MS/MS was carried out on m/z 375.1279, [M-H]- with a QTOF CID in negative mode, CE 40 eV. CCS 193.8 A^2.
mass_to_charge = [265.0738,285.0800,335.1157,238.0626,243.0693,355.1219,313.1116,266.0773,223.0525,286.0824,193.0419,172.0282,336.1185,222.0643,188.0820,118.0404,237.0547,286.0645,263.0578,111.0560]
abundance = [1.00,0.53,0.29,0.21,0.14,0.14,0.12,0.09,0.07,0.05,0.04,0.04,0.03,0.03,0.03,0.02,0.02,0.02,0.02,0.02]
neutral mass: 376.1347
precursor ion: C18H17F2N4O3-
fragments: 355.1219 C18H16FN4O3-, 335.1157 C18H15N4O3-, 243.0693 C12H8FN4O-, 193.0419 C9H6FN2O2-, 172.0282 C9H4N2O2-
neutral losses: FH (hydrogen fluoride) to 355.1219
formula: C18H18F2N4O3
rdbe: 11
groups: amide, benzene ring, pyridine, aryl fluoride
smiles: CC(=O)Nc1cc(NC(=O)c2ccnc(NC(=O)C(C)C)c2)c(F)cc1F
